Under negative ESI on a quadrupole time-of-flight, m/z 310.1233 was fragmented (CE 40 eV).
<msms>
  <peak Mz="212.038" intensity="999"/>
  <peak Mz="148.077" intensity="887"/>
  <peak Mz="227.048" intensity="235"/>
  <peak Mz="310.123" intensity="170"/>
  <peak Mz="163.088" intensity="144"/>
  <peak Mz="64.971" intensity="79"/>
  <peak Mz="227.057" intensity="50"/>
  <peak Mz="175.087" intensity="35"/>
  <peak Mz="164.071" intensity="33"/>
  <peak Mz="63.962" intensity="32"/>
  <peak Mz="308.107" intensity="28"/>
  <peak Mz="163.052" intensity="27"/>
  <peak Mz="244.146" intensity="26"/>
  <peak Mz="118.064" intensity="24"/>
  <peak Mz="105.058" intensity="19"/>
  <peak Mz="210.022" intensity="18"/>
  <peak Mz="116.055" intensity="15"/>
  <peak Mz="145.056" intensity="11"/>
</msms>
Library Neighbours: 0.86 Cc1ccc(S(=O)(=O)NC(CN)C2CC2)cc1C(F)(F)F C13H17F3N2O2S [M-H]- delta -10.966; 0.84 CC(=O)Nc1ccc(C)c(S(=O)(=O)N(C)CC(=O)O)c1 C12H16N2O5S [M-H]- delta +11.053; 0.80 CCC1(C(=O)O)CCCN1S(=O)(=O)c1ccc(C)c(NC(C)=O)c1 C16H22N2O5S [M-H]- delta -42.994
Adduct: [M-H]-
Formula: C14H21N3O3S
Precursor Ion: C14H20N3O3S-
Fragments: 227.048 C9H11N2O3S-; 212.038 C9H10NO3S-; 148.077 C9H10NO-; 64.971 HO2S-; 63.962 O2S-
Smiles: S(=O)(=O)(NCC1CCCN1)c1cccc(C(=O)N(C)C)c1
